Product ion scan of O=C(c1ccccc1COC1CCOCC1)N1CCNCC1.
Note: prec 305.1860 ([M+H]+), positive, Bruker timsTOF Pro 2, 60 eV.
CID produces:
strong (>30%): 91.055 119.049 135.044
medium (5-30%): 77.039 79.055 104.050 132.045 134.060 160.076
weak (<5%): 84.069 107.049 116.050
